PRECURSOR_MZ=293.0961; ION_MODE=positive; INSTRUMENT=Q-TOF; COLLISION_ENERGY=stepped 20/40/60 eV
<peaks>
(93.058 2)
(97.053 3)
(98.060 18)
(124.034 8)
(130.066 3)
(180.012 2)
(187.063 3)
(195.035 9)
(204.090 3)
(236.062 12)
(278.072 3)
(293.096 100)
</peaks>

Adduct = [M+H]+
Neutral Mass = 292.0882
Formula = C14H16N2O3S
Groups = amide; methoxy; thioether; benzene ring
Smiles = c1cc(SC)cc(OC)c1NC(=O)c1oc(C)nc1C
